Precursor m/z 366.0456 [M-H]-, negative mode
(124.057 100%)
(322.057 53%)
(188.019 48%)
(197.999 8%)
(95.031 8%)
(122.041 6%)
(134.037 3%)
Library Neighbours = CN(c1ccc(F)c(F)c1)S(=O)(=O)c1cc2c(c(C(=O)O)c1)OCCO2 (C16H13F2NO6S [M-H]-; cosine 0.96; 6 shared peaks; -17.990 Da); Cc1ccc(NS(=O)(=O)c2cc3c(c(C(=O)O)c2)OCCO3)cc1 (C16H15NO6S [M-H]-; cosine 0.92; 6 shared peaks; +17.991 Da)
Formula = C16H14FNO6S
Fragments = 322.057 C15H13FNO4S-; 197.999 C8H6O4S-; 188.019 C7H7FNO2S-; 124.057 C7H7FN-; 95.031 C6H4F-
Neutral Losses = CO2 (carbon dioxide) to 322.057
Rdbe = 10
Smiles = CN(c1ccc(F)cc1)S(=O)(=O)c1cc2c(c(C(=O)O)c1)OCCO2
Instrument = Bruker timsTOF Pro 2
Collision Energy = 20/40/60 eV combined
Ccs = 181.7
